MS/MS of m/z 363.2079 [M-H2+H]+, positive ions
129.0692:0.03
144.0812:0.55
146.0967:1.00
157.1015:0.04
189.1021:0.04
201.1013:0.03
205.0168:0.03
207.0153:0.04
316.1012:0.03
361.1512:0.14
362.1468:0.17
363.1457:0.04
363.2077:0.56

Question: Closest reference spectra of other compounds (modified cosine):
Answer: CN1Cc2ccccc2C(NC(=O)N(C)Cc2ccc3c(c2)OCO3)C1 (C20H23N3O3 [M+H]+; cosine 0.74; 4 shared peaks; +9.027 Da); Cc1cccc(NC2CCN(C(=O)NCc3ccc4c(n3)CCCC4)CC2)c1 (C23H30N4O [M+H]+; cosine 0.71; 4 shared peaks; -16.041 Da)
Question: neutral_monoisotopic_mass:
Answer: 364.2151
Question: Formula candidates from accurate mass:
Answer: C22H33ClO2 (-1.7 ppm), C23H28N2O2 (+3.3 ppm), C16H25FN8O (+7.5 ppm); 34 CHNOPSFCl formulas within 10 ppm
Question: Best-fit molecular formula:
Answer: C23H28N2O2
Question: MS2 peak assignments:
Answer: 201.1013 C12H13N2O+; 189.1021 C11H13N2O+; 157.1015 C12H13+; 146.0967 C10H12N+; 144.0812 C10H10N+
Question: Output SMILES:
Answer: c1cccc(C2(CNC(=O)C(C)N3CCc4ccccc43)CCOCC2)c1
Question: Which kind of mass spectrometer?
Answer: Bruker timsTOF Pro 2
Question: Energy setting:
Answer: 20 eV
Question: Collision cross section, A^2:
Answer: 190.5
